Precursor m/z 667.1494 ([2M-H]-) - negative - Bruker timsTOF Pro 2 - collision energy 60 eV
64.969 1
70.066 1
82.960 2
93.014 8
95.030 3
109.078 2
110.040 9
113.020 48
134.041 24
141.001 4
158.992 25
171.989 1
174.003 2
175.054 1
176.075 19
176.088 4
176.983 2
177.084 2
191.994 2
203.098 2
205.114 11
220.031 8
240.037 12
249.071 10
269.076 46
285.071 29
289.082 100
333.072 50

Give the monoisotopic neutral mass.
334.0799
Formula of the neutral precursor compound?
C13H16F2N2O4S
Write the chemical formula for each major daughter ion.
269.076 C12H14FN2O2S-, 158.992 C6H4FO2S-, 141.001 C6H5O2S-, 95.030 C6H4F-, 93.014 C6H2F-
Connectivity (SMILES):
CC(C(=O)O)N1CCN(S(=O)(=O)c2c(F)cccc2F)CC1
